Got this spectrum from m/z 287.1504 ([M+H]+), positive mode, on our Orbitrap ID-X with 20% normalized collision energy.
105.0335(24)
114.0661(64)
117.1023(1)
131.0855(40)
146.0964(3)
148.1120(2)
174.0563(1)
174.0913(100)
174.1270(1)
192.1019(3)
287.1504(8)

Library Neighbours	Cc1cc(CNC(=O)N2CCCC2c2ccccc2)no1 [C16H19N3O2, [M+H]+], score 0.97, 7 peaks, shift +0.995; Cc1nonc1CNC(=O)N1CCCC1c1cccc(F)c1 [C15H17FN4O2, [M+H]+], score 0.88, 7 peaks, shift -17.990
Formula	C15H18N4O2
Rdbe	9
Groups	urea; benzene ring; pyrrolidine
Smiles	Cc1nc(CNC(=O)N2CCCC2c2ccccc2)no1
